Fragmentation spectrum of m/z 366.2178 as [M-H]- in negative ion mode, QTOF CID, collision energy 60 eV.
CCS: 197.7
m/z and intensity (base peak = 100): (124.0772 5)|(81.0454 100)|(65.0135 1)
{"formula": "C22H29N3O2", "smiles": "Cc1cc(C(=O)NCC2CCCC2c2ccccc2)n(C2CCOCC2)n1", "name": "3-methyl-1-(oxan-4-yl)-N-[(2-phenylcyclopentyl)methyl]-1H-pyrazole-5-carboxamide"}
